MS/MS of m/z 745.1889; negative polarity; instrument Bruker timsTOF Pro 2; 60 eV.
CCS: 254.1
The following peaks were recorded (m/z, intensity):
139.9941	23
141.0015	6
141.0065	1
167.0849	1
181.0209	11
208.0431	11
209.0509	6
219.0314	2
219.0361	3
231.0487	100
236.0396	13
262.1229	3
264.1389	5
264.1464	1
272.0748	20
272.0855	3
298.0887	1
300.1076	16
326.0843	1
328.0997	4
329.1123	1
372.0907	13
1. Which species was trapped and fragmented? [2M-H]-
2. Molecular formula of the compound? C19H19NO5S
3. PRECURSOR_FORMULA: C38H37N2O10S2-
4. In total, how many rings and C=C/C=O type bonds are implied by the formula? 11
5. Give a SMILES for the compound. O=C(O)C1CCCN1C(=O)c1ccc(S(=O)(=O)Cc2ccccc2)cc1
